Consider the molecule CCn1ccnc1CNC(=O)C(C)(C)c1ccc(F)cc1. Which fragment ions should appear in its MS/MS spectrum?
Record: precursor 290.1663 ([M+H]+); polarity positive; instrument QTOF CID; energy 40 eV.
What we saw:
(81.045 : 21);
(83.030 : 2);
(97.046 : 3) = C6H6F+;
(97.077 : 3) = C5H9N2+;
(109.045 : 91) = C7H6F+;
(109.076 : 88) = C6H9N2+;
(137.077 : 100) = C9H10F+
